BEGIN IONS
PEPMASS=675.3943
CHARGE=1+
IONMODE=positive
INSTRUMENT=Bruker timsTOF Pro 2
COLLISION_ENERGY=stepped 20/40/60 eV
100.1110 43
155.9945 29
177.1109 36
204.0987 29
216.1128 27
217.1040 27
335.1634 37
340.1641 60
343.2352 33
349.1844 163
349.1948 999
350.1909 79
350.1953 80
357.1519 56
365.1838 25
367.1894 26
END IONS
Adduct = [2M+Na]+
Formula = C17H30N2O2S
Precursor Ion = C34H60N4NaO4S2+
Name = 1-cyclooctyl-3-{6-oxa-2-thiaspiro[4.5]decan-9-yl}urea
Smiles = N(C(=O)NC1CCOC2(CCSC2)C1)C1CCCCCCC1
